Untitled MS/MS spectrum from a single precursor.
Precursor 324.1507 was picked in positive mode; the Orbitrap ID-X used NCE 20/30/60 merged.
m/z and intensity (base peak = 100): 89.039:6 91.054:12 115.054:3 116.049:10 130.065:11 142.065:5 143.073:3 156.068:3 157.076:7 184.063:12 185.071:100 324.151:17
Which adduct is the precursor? [M+H]+. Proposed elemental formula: C19H18FN3O. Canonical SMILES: Fc1ccccc1CCNCc1cccc(Oc2ncccn2)c1.
